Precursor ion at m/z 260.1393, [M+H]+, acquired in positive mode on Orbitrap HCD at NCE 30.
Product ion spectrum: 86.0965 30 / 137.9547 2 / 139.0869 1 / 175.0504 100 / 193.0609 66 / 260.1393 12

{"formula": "C14H17N3O2", "precursor_ion": "C14H18N3O2+", "fragments": "175.0504 C9H7N2O2+, 86.0965 C5H12N+", "neutral_losses": "C5H11N (piperidine) to 175.0504", "groups": "amide, methoxy, benzene ring, piperidine, pyrazole", "smiles": "COc1cccc2c(C(=O)N3CCCCC3)n[nH]c12"}
